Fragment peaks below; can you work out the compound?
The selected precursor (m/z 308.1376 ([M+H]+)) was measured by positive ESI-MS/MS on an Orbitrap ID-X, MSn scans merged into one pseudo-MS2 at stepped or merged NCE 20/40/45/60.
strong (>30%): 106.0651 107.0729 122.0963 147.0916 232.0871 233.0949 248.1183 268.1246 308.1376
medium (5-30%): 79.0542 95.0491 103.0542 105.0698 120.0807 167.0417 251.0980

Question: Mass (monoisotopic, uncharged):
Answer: 307.1296
Question: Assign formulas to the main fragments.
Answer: 248.1183 C16H14N3+, 122.0963 C8H12N+, 107.0729 C7H9N+
Question: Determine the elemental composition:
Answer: C16H16F3N3
Question: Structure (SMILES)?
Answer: c1(C)cc(C)cc(NC(N)=Nc2ccccc2C(F)(F)F)c1
Question: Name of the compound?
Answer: 1A-116
